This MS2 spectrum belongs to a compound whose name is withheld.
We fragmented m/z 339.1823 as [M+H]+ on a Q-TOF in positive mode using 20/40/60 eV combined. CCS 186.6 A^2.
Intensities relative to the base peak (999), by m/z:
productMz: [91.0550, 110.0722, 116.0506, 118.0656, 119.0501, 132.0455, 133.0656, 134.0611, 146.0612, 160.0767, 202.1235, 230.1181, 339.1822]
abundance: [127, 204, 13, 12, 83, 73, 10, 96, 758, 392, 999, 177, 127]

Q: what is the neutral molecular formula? C19H22N4O2
SMILES: Cc1nnccc1NC(=O)C(CC(C)C)N1Cc2ccccc2C1=O
